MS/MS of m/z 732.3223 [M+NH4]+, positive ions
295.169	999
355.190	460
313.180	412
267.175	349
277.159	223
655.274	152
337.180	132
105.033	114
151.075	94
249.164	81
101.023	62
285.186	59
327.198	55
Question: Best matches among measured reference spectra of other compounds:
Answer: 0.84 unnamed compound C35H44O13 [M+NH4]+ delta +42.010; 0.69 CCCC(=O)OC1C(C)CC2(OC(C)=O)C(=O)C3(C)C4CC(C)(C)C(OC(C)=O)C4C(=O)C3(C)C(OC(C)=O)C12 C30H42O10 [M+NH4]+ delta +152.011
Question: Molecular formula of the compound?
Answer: C37H46O14
Question: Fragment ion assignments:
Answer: 655.274 C35H43O12+; 151.075 C9H11O2+; 105.033 C7H5O+
Question: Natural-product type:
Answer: Terpenoids; Diterpenoids; Segetane diterpenoids
Question: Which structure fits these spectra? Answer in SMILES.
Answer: O=C(OC1C(C)CC2(O)C1C(OC(=O)COC(C)=O)C1(OC(C)=O)CC3C(=O)C(C)(C)CC3C(C)(C2OC(C)=O)C1OC(C)=O)c1ccccc1
Question: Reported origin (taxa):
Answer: Euphorbia paralias, Euphorbia segetalis
Question: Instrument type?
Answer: Orbitrap ID-X
Question: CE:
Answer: 20% (normalized)
